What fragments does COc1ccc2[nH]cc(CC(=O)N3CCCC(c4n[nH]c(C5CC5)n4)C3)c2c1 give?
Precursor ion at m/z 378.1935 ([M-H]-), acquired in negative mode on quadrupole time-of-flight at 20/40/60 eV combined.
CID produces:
191.1303;100 <C10H15N4->
378.1945;34 <C21H24N5O2->
186.0545;9 <C11H8NO2->
122.0748;6
158.0629;5 <C10H8NO->
157.0528;4 <C8H5N4->
183.0593;2
147.0815;2
Ion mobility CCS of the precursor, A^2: 212.8
